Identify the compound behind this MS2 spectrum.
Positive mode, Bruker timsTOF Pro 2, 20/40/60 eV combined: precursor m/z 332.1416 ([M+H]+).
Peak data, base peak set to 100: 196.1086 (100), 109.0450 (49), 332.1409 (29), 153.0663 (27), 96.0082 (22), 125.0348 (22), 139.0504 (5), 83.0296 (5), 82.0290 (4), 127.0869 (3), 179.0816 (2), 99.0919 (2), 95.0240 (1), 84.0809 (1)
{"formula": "C17H18FN3O3", "groups": "amide; benzene ring; aryl fluoride", "smiles": "O=C(Cc1cccc(F)c1)N1CCCN(C(=O)c2ccon2)CC1"}
